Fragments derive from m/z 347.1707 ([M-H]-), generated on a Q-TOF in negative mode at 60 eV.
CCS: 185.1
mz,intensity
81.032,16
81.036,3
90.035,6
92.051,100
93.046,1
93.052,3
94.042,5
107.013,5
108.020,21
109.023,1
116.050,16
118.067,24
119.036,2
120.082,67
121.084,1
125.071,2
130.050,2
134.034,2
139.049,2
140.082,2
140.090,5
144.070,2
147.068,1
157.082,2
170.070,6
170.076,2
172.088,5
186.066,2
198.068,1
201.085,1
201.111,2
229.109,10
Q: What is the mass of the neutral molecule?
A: 348.1773
Q: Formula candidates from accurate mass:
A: C15H23F3N4O2 (+1.9 ppm), C17H29FO4S (+2.6 ppm), C13H28F3N2O3P (-2.8 ppm), C10H24N10O2S (-7.1 ppm); 44 CHNOPSFCl formulas within 10 ppm
Q: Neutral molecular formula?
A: C15H23F3N4O2
Q: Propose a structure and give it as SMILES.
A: COCCn1cc(NC(=O)N(C)C2CCCCC2C(F)(F)F)cn1
